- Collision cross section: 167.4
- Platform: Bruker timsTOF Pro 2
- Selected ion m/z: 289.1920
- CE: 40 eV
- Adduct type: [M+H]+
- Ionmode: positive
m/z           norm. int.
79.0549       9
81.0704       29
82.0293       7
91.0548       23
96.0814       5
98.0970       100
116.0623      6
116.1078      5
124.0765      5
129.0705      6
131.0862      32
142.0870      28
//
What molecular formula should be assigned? C17H24N2O2
Diagnostic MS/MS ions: 91.0548 = benzyl/tropylium
Proposed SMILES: CC1CC(O)CN(C(=O)NCC2CC2c2ccccc2)C1
